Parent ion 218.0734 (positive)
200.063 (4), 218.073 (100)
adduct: [M+H]+
formula: C8H9F2N3O2
neutral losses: H2O (water) to 200.063
groups: carboxylic acid
smiles: O=C(O)C1CCc2nnc(C(F)F)n2C1
name: 3-(difluoromethyl)-5H,6H,7H,8H-[1,2,4]triazolo[4,3-a]pyridine-6-carboxylic acid
instrument: Orbitrap ID-X
collision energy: NCE 20%
